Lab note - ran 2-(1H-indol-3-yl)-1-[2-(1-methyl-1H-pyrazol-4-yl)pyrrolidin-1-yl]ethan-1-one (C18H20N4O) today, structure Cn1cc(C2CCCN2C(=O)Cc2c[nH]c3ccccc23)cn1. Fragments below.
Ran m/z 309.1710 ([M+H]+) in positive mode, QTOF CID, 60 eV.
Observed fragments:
{"mz": [135.093,130.066,103.055,95.062,94.066,93.058,77.039,70.066], "intensity": [4,100,13,12,5,5,9,16]}
Collision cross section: 175.8
